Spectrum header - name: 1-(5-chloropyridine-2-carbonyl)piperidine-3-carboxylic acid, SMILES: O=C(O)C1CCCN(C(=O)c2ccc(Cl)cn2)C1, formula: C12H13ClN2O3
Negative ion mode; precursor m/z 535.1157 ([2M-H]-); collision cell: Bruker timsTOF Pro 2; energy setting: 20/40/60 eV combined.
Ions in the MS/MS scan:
>30% | 223.0642
5-30% | 110.0609 111.9965
CCS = 214.7
